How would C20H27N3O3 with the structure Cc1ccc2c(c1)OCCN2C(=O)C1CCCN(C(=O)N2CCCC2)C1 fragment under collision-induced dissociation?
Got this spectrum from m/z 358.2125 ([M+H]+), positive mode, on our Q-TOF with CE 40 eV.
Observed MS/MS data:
mz|relative abundance|Ion
98.0606|1.000|C5H8NO+
209.1292|0.801|C11H17N2O2+
244.1336|0.346|C15H18NO2+
202.0870|0.344|C12H12NO2+
181.1343|0.267|C10H17N2O+
148.0762|0.257|C9H10NO+
176.0714|0.120|C10H10NO2+
162.0919|0.089|C10H12NO+
84.0815|0.081|C5H10N+
203.0852|0.079|
110.0608|0.073|C6H8NO+
287.1397|0.068|C16H19N2O3+
216.1388|0.048|C14H18NO+
243.1138|0.043|C14H15N2O2+
259.1451|0.042|C15H19N2O2+
174.0923|0.036|C11H12NO+
94.0658|0.029|C6H8N+
243.1501|0.028|C15H19N2O+
217.0975|0.028|C12H13N2O2+
188.0709|0.022|C11H10NO2+
Collision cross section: 187.3
